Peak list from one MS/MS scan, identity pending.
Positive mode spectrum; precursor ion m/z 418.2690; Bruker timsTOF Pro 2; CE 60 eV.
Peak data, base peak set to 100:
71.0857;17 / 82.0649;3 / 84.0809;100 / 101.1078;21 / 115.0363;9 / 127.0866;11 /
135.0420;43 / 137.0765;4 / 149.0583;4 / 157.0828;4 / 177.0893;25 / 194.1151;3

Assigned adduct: [M+H]+. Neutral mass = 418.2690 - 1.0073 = 417.2617 Da.
Elemental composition C21H34F3N3O2 (+3.4 ppm, RDBE 5), picked from 46 formulas within 10 ppm.
The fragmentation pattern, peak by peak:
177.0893 C9H12F3+, loss of C12H23N3O2
157.0828 C9H11F2+, loss of C12H24FN3O2
135.0420 C6H6F3+, loss of C15H29N3O2
127.0866 C6H11N2O+, loss of C15H24F3NO
101.1078 C5H13N2+, loss of C16H22F3NO2
84.0809 C5H10N+, loss of C16H25F3N2O2; tetrahydropyridinium (piperidine type)
71.0857 C5H11+, loss of C16H24F3N3O2
Annotation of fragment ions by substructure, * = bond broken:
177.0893 *C12CCC(C(F)(F)F)(CC1)CC2
101.1078 *NC1CCN(*)CC1
84.0809 *C1CCN(*)CC1
71.0857 *C(CC)CC
Solution: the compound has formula C21H34F3N3O2 and SMILES CCC(CC)C(=O)N1CCC(NC(=O)NC23CCC(C(F)(F)F)(CC2)CC3)CC1.
